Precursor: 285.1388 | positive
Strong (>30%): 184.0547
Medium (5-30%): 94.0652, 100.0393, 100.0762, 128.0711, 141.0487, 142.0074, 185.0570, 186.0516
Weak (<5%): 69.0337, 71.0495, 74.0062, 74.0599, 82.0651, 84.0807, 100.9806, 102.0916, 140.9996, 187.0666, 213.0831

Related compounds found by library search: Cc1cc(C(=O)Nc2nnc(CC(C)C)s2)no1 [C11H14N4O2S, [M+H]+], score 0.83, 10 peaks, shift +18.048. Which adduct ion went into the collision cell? [M+H]+. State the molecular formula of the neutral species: C12H20N4O2S. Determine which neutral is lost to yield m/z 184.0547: C5H11NO. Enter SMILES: CC(C)Cc1nnc(NC(=O)N(C)C2CCOC2)s1. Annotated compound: 1-methyl-3-[5-(2-methylpropyl)-1,3,4-thiadiazol-2-yl]-1-(oxolan-3-yl)urea. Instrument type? Bruker timsTOF Pro 2. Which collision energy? 40 eV. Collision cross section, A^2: 165.1.
